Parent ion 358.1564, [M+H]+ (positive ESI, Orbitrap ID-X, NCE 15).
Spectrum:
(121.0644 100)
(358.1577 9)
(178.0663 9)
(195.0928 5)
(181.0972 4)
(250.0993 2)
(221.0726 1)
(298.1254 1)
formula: C19H20FN3O3
fragments: 195.0928 C10H12FN2O+; 181.0972 C9H13N2O2+; 178.0663 C10H9FNO+; 121.0644 C8H9O+
rdbe: 11
smiles: c1ccc(F)cc1N1CC(NC(=O)NCc2ccccc2OC)CC1=O
